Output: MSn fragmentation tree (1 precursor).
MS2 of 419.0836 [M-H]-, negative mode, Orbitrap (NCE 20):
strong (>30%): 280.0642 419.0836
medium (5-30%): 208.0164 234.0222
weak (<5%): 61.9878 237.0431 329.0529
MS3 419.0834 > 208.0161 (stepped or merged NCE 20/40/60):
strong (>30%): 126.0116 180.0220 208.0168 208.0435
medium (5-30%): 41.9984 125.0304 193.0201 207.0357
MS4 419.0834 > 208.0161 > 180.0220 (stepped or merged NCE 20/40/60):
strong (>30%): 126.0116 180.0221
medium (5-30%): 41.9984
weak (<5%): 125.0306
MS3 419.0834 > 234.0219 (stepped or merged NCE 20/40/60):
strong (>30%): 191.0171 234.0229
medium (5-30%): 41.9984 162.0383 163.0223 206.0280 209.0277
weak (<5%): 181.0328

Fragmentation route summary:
C20H20ClN2O4S- -(C10H13NO2S)-> C10H7ClNO2- -(CO)-> C9H7ClNO-
C20H20ClN2O4S- -(C9H12ClNO)-> C11H8NO3S-
formula: C20H21ClN2O4S
smiles: CCOC(=O)c1c(NC(=O)C2CC(=O)N(c3ccc(Cl)cc3)C2)sc(C)c1C
